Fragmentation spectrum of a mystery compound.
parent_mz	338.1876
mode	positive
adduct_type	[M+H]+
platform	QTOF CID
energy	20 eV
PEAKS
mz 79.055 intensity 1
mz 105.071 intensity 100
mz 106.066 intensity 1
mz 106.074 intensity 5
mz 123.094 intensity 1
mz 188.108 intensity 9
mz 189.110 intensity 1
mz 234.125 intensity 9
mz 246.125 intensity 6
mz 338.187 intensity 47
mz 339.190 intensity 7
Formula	C20H23N3O2
Groups	amide, lactam, benzene ring, pyridine
Smiles	Cc1ccc(CN2C(=O)CCC2C(=O)NC(C)c2ccccn2)cc1
